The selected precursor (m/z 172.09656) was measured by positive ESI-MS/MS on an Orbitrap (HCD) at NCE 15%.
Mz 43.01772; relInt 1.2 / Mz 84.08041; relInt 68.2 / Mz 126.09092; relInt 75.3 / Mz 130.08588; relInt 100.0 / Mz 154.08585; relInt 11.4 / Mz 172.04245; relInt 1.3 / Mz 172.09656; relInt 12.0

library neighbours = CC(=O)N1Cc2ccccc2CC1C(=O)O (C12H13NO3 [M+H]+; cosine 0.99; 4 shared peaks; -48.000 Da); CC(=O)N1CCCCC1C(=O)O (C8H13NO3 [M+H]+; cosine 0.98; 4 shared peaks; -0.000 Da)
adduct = [M+H]+
neutral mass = 171.0895
formula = C8H13NO3
groups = carboxylic acid, amide
name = 1-acetamidocyclopentane-1-carboxylic acid
smiles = CC(=O)NC1(C(=O)O)CCCC1
